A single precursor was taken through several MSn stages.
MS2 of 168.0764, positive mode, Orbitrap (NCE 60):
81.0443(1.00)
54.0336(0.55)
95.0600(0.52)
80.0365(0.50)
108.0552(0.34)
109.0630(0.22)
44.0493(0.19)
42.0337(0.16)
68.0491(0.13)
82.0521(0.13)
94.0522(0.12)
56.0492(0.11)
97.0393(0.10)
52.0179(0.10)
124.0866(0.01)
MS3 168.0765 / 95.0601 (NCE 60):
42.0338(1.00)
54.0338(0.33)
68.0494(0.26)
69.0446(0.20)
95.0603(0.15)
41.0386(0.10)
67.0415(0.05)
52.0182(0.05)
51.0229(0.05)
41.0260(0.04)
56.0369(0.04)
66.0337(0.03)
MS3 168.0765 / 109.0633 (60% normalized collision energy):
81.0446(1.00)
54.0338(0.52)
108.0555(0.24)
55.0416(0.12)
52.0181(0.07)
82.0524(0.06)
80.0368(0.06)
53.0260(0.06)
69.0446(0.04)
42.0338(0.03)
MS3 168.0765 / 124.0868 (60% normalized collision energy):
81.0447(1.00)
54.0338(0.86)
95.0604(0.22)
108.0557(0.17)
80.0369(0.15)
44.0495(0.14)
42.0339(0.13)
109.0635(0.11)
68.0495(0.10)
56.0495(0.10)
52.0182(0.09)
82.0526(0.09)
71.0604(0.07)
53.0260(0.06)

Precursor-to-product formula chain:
C7H10N3O2+, minus C2H3O2 gives C5H7N3+
C7H10N3O2+, minus CO2 gives C6H10N3+
adduct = [M+H]+
formula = C7H9N3O2
smiles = CN(CC(=O)O)c1cnccn1
